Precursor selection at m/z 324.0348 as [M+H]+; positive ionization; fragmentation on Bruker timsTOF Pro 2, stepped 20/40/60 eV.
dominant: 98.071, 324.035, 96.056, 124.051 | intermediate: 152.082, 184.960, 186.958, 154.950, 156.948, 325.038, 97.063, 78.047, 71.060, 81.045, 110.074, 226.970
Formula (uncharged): C13H14BrN3O2. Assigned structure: Cn1cc(NC(=O)CCOc2ccc(Br)cc2)cn1.
